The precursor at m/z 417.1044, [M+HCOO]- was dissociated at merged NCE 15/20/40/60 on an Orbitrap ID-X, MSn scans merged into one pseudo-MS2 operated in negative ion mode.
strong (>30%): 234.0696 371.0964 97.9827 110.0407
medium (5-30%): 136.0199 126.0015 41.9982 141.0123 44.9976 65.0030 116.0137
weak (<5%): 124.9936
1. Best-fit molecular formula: C18H17FN4O2S
2. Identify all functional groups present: urea, benzene ring, piperidine, furan, aryl fluoride
3. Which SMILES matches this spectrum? O=C(Nc1ccc(F)cc1)N1CCC(c2nnc(-c3ccco3)s2)CC1
